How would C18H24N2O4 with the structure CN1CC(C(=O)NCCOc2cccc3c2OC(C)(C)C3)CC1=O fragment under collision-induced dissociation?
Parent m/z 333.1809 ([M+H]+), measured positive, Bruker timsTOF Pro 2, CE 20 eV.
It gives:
126.056:559[C6H8NO2+] 169.098:761[C8H13N2O2+] 208.134:26[C12H18NO2+] 290.140:245[C16H20NO4+] 333.181:999[C18H25N2O4+]
CCS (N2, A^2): 174.7
